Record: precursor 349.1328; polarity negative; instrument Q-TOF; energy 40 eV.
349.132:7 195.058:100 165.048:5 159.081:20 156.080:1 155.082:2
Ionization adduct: [M-H]-
Formulas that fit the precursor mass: C18H23ClN2O3 (+1.0 ppm), C15H27Cl2F3O (+2.8 ppm), C10H24F2N4O5S (-9.9 ppm); 72 CHNOPSFCl formulas within 10 ppm
Which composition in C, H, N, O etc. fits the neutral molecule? C18H23ClN2O3
Deduced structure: C1CC(=O)N(C)C1C(=O)NCC1(c2cccc(Cl)c2)CCOCC1
